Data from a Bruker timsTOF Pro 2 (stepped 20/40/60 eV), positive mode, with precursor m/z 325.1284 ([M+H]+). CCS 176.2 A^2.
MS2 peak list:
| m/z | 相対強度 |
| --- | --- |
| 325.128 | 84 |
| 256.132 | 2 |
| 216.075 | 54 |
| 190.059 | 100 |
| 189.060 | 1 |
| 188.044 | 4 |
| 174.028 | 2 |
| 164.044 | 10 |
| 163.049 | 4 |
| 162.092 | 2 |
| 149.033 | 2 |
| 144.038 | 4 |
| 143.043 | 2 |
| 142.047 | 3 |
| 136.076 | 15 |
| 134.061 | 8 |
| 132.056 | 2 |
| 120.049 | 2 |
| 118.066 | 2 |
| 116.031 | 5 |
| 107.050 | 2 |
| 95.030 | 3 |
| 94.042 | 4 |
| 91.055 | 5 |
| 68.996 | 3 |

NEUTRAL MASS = 324.1198
PRECURSOR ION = C15H16F3N4O+
FRAGMENTS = 216.075 C9H9F3N3+; 190.059 C7H7F3N3+; 188.044 C7H5F3N3+; 164.044 C5H5F3N3+; 136.076 C8H10NO+; 134.061 C8H8NO+
FORMULA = C15H15F3N4O
RDBE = 9
GROUPS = phenol, aniline nitrogen, benzene ring, piperazine, trifluoromethyl
SMILES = Oc1cccc(N2CCN(c3ccc(C(F)(F)F)nn3)CC2)c1
